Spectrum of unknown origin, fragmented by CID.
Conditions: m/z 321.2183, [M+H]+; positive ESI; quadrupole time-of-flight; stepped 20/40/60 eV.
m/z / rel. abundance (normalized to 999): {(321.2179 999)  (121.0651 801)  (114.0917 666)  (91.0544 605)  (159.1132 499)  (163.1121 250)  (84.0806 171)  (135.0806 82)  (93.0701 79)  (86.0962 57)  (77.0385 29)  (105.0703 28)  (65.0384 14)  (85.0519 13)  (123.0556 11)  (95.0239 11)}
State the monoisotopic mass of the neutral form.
320.2100
What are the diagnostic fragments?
91.0544 = benzyl/tropylium; 77.0385 = phenyl
Deduce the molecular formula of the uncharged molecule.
C18H28N2O3
What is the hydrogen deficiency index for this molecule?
6
Any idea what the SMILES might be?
CCN1CCOC(C(=O)NC(C)(C)Cc2ccccc2OC)C1
